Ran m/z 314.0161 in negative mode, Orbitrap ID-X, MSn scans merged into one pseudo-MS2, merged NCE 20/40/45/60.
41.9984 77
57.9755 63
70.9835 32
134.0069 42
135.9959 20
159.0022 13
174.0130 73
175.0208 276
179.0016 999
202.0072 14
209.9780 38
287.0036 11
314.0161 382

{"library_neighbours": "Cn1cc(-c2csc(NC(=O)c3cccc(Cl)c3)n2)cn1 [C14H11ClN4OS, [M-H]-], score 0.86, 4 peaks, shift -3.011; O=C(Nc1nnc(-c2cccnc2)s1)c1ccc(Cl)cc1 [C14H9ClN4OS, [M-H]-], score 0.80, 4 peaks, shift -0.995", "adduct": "[M-H]-", "formula": "C15H10ClN3OS", "diagnostic_ions": "41.9984 = cyanate", "groups": "amide, benzene ring, pyridine, thiazole, aryl chloride", "smiles": "O=C(Nc1nc(-c2ccncc2)cs1)c1cccc(Cl)c1"}
